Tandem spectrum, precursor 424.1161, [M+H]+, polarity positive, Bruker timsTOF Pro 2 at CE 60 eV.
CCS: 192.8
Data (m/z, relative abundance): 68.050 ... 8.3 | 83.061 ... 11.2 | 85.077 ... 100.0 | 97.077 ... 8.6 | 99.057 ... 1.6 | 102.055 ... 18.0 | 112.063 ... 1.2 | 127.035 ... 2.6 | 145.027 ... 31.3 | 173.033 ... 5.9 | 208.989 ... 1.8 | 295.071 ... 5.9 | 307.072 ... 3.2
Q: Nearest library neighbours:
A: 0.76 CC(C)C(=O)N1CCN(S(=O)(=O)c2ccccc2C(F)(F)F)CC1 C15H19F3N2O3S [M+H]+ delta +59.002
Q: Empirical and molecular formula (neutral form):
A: C16H20F3N3O5S
Q: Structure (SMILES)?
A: CCOC(=O)NCC(=O)N1CCN(S(=O)(=O)c2cccc(C(F)(F)F)c2)CC1
